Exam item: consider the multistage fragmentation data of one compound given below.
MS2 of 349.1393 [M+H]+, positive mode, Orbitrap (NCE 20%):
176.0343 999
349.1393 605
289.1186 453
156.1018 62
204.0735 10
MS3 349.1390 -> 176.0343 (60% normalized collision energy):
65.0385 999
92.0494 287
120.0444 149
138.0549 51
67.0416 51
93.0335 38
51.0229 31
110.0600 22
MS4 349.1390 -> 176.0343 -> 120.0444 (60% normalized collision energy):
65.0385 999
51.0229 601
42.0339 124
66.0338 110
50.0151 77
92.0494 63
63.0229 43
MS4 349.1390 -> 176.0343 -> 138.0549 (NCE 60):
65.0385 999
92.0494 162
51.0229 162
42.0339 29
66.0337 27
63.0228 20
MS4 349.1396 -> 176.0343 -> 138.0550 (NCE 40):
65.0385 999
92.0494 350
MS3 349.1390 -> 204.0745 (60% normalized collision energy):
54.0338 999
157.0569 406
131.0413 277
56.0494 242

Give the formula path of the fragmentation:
C17H21N2O6+ -(C8H15NO3)-> C9H6NO3+ -(C2O2)-> C7H6NO+
Provide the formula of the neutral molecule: C17H20N2O6
Molecular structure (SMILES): COC(=O)C(O)C1CCN(C(=O)c2cccc3c2oc(=O)n3C)CC1
